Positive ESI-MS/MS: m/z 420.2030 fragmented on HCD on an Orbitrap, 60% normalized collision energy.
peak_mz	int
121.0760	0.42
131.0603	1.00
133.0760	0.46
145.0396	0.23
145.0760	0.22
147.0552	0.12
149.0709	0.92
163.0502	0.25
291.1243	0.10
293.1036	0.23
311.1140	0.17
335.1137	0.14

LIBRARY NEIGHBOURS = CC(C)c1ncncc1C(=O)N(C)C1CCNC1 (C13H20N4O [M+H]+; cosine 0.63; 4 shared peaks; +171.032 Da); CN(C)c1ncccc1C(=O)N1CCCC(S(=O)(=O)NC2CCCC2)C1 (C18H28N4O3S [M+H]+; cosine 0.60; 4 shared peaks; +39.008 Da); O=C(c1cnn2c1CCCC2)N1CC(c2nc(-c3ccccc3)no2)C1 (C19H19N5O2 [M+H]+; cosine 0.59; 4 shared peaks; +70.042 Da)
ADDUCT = [M+H]+
CANDIDATE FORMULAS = C23H25N5O3 (0.0 ppm), C11H28F2N9O4P (-3.0 ppm), C16H30FN7OS2 (+4.8 ppm); 54 CHNOPSFCl formulas within 5 ppm
FORMULA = C23H25N5O3
RDBE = 14
NAME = N-(4-ACETAMIDOPHENYL)-2-[3-(PIPERIDINE-1-CARBONYL)-1H-INDAZOL-1-YL]ACETAMIDE
SMILES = CC(=O)Nc1ccc(NC(=O)Cn2nc(C(=O)N3CCCCC3)c3ccccc32)cc1
